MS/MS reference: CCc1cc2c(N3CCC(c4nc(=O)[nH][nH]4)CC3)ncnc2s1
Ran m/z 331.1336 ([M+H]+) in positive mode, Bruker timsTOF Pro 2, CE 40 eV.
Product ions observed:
Dominant [over 30%] | 331.1339	192.0602
Intermediate [5 to 30%] | 180.0598	152.0829	244.0909	206.0757
Collision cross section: 179.7
